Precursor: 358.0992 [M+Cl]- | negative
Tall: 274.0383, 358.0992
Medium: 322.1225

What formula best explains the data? C15H21N3O3S. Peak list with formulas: 322.1225 C15H20N3O3S-. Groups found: amide, alcohol, piperidine, thiazole. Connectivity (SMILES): NC(=O)C1(O)CCN(C(=O)c2scnc2C2CCCC2)CC1. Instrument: Orbitrap ID-X. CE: NCE 15.
